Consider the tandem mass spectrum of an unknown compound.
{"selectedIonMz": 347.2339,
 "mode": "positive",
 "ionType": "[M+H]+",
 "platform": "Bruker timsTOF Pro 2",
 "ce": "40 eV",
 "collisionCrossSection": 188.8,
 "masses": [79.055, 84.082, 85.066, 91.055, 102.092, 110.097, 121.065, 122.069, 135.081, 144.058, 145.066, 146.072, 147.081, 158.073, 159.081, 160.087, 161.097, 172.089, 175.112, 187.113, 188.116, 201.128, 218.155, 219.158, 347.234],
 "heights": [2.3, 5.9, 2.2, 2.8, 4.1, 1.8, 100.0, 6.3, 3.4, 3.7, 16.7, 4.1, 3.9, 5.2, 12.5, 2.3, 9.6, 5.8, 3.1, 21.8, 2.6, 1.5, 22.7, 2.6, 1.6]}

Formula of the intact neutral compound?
C20H30N2O3
Any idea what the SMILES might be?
C1CCCC(c2ccc(OC)cc2)N(CC(=O)NC2CCOCC2)C1
